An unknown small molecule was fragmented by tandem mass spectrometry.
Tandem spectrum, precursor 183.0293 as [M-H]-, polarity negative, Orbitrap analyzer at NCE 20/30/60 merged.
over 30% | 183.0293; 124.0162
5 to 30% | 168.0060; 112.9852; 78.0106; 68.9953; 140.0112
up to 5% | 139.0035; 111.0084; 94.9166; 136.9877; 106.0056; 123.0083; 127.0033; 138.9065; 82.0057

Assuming [M-H]-, what neutral mass results? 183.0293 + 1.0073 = 184.0366 Da.
With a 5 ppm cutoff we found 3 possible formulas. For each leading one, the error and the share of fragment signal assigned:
C6H10F2O2S -2.1 ppm, 69%
C8H8O5 -3.2 ppm, 80%
C9H9FOS +4.1 ppm, 9%
Formula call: C8H8O5 | -3.2 ppm | RDBE 5
With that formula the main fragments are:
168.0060 C7H4O5-, loss of a methyl radical (CH3)
140.0112 C6H4O4-, loss of C2H3O
139.0035 C6H3O4-, loss of C2H4O
124.0162 C6H4O3-, loss of C2H3O2
78.0106 C5H2O-, loss of C3H5O4
Result: Methyl gallate | C8H8O5 | COC(=O)c1cc(O)c(O)c(O)c1
Assign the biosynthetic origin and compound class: Shikimates and Phenylpropanoids > Phenolic acids (C6-C1) > Simple phenolic acids
